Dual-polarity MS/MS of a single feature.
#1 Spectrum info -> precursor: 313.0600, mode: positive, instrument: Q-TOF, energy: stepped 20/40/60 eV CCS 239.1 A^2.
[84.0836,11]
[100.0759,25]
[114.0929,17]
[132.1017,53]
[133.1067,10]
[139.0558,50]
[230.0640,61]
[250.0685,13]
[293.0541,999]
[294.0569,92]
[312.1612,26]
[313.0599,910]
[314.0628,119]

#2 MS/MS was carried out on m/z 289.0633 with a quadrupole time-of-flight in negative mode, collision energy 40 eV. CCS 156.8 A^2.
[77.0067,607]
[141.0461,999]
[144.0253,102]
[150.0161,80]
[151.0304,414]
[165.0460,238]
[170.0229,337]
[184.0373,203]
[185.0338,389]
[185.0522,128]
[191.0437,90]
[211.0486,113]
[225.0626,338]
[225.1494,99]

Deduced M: 290.0708 from 313.0600 as [M+Na]+; 290.0706 from 289.0633 as [M-H]-.
Q: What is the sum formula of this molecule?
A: C12H13F3N2OS
Q: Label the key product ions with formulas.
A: from the [M+Na]+ precursor, 293.0541 C12H12F2N2NaOS+
Q: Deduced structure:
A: CC(CS(C)=O)Nc1cc(C#N)ccc1C(F)(F)F
Q: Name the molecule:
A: 3-[(1-methanesulfinylpropan-2-yl)amino]-4-(trifluoromethyl)benzonitrile
